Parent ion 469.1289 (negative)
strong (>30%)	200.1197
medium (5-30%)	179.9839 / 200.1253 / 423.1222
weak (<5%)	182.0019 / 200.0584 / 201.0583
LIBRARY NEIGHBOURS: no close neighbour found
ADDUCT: [M+HCOO]-
CANDIDATE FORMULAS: C22H21ClN4O3 (+1.1 ppm), C12H21FN8O6S (+4.3 ppm), C16H29Cl2F3N2OS (-5.4 ppm), C23H24N2O2S2 (+6.5 ppm); 234 CHNOPSFCl formulas within 10 ppm
FORMULA: C22H21ClN4O3
FRAGMENTS: 423.1222 C22H20ClN4O3-; 200.1197 C12H14N3-; 182.0019 C8H5ClNO2-; 179.9839 C8H3ClNO2-
RDBE: 14
SMILES: c12ccccc1[nH]c(C1CCN(C(=O)CN3C(=O)COc4ccc(Cl)cc43)CC1)n2
INSTRUMENT: Bruker timsTOF Pro 2
COLLISION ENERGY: 40 eV
CCS: 209.1
